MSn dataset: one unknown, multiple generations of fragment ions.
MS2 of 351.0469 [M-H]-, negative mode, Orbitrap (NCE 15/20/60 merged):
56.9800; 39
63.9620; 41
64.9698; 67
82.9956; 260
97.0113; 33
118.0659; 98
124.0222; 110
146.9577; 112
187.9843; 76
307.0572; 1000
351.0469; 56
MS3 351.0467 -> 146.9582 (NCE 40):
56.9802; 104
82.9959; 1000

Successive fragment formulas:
C15H15N2O4S2- -(C11H12N2O2)-> C4H3O2S2-
1. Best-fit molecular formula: C15H16N2O4S2
2. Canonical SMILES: O=S(=O)(c1csc(C(=O)O)c1)N1CCN(c2ccccc2)CC1
